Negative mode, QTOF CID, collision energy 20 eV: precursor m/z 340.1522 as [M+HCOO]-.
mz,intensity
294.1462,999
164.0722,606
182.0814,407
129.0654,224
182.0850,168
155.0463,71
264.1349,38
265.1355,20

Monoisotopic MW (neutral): 295.1532
What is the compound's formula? C14H21N3O4
Major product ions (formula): 294.1462 C14H20N3O4-, 264.1349 C13H18N3O3-, 164.0722 C9H10NO2-, 155.0463 C6H7N2O3-, 129.0654 C5H9N2O2-
Connectivity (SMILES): CCc1noc(CC)c1CC(=O)N1CCOCC1C(N)=O
